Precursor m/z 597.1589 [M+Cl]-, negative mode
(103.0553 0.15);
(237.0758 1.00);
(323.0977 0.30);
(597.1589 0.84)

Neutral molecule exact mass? 562.1898. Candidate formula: C24H34O15. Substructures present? ester; alcohol; methoxy; glycoside; benzene ring. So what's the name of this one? Glomeratose A. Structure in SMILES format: C1(O)C(CO)OC(OC2(CO)OC(CO)C(O)C2OC(=O)C=Cc2cc(OC)c(OC)c(OC)c2)C(O)C1O. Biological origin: Polygala sibirica, Polygala glomerata, Asemeia floribunda. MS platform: Orbitrap ID-X, MSn scans merged into one pseudo-MS2. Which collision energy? NCE 20/30/40/60 merged.
